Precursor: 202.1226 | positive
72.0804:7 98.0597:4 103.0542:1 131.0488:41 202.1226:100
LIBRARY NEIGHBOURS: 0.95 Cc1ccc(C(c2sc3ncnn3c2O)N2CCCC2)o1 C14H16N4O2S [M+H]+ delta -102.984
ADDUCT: [M+H]+
NEUTRAL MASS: 201.1154
CANDIDATE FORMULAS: C13H15NO (-0.2 ppm)
FORMULA: C13H15NO
PRECURSOR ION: C13H16NO+
CLASS: Phenylpropanoids and polyketides / Cinnamic acids and derivatives
NP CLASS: Alkaloids > Lysine alkaloids
NAME: 1-Cinnamoylpyrrolidine
SMILES: O=C(C=Cc1ccccc1)N1CCCC1
MAIN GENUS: Piper
INSTRUMENT: Orbitrap ID-X
COLLISION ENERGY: NCE 20%
